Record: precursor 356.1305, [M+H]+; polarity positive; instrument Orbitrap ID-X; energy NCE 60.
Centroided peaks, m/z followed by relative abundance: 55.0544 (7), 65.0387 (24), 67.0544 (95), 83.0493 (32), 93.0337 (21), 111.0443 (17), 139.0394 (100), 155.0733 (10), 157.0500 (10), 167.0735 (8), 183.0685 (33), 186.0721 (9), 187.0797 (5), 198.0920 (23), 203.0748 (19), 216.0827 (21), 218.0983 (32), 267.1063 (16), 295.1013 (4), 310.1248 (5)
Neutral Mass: 355.1220
Precursor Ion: C20H19FNO4+
Formula: C20H18FNO4
Rdbe: 12
Name: Vidofludimus
Smiles: COc1cccc(-c2ccc(NC(=O)C3=C(C(=O)O)CCC3)c(F)c2)c1
